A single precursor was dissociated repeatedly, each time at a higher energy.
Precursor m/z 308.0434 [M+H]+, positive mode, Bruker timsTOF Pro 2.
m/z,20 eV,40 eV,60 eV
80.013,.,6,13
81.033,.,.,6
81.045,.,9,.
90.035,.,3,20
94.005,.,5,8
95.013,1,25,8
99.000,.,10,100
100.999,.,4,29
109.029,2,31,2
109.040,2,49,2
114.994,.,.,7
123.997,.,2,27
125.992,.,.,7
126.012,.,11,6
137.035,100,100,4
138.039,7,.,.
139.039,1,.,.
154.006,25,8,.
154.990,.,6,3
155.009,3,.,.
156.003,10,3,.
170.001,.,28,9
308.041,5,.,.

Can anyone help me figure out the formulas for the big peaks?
170.001 C7H5ClNO2+; 154.006 C7H5ClNO+; 137.035 C6H5N2O2+; 126.012 C6H5ClN+; 123.997 C6H3ClN+; 109.040 C5H5N2O+; 90.035 C6H4N+; 80.013 C4H2NO+
Elemental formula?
C13H10ClN3O4
Proposed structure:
c1(C(=O)O)cc(Cl)cc(NC(=O)c2ccc(=O)n(C)n2)c1
